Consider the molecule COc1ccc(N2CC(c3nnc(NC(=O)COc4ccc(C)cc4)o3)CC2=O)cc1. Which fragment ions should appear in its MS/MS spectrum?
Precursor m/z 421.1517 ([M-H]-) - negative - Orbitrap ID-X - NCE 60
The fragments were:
<pre>
mz 41.9980 abund 114
mz 82.0166 abund 110
mz 97.0275 abund 321
mz 107.0496 abund 506
mz 123.0190 abund 103
mz 131.0606 abund 805
mz 147.0445 abund 57
mz 189.0659 abund 999
mz 258.0887 abund 47
</pre>
